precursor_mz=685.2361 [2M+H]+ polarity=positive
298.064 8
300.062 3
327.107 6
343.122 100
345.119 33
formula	C19H19ClN2O2
fragments	343.122 C19H20ClN2O2+, 298.064 C17H13ClNO2+
smiles	CN(C)C(=O)c1ccc2c(c1)CCN2C(=O)Cc1ccccc1Cl
instrument	Bruker timsTOF Pro 2
collision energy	40 eV
ccs	255.5
